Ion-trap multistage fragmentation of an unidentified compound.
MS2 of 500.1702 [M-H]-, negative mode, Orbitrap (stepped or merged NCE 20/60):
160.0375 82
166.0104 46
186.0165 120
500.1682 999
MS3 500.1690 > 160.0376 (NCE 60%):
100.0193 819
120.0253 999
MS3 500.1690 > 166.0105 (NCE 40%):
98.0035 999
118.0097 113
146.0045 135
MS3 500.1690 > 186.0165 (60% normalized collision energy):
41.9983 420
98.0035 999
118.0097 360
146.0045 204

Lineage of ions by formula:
C28H21F3N5O- -(C21H16N4O)-> C7H5F3N-
C28H21F3N5O- -(C20H19FN4)-> C8H2F2NO-
Q: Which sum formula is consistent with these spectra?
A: C28H22F3N5O
Q: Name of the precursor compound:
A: FGFR1/DDR2 inhibitor 1
Q: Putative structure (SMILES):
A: Cc1ccc(C(=O)Nc2cccc(C(F)(F)F)c2)cc1-c1ccc2c(-c3cnn(C4CC4)c3)n[nH]c2c1
